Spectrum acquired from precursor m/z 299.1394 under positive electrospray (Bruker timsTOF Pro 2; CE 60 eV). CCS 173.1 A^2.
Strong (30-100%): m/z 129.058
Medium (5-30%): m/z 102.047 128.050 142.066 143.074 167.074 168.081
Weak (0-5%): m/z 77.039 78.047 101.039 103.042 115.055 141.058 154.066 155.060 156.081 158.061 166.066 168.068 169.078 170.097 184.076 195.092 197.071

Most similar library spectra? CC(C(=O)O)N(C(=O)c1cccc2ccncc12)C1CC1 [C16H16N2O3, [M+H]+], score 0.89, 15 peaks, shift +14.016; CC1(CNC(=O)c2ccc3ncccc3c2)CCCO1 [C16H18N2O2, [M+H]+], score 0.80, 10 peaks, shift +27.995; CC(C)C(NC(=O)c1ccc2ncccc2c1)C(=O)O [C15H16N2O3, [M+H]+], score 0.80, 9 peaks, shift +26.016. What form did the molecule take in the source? [M+H]+. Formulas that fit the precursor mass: C9H20ClFN6O2 (+0.3 ppm), C17H18N2O3 (+1.3 ppm), C12H21F3N2OS (-1.8 ppm), C15H23O4P (-4.3 ppm), C12H18F4N2O2 (+5.6 ppm); 33 CHNOPSFCl formulas within 10 ppm. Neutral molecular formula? C17H18N2O3. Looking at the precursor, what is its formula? C17H19N2O3+. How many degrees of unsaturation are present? 10. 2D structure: CC(CN(C(=O)c1ccc2ncccc2c1)C1CC1)C(=O)O. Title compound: 3-[N-cyclopropyl-1-(quinolin-6-yl)formamido]-2-methylpropanoic acid.
